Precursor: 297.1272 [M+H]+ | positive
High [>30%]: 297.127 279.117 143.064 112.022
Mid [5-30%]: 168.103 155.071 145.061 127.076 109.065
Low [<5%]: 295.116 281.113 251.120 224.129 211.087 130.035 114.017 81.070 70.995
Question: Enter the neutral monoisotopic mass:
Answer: 296.1195
Question: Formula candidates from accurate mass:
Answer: C14H20N2O3S (+1.6 ppm), C11H21FN2O4S (-2.3 ppm), C12H22FO5P (+3.5 ppm), C12H25O4PS (-4.0 ppm), C11H19ClF2N4O (-5.5 ppm); 34 CHNOPSFCl formulas within 10 ppm
Question: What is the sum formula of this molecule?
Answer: C14H20N2O3S
Question: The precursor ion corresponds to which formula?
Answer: C14H21N2O3S+
Question: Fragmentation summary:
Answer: 279.117 C14H19N2O2S+; 155.071 C8H11O3+; 143.064 C6H11N2S+; 127.076 C7H11O2+; 112.022 C5H6NS+
Question: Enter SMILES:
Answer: c1(CN(C)C(=O)C2CCCC(C(=O)O)C2)csc(C)n1
Question: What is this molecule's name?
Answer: 3-{methyl[(2-methyl-1,3-thiazol-4-yl)methyl]carbamoyl}cyclohexane-1-carboxylic acid
Question: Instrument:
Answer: Bruker timsTOF Pro 2
Question: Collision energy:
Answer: 20 eV
Question: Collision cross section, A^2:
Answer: 164.6
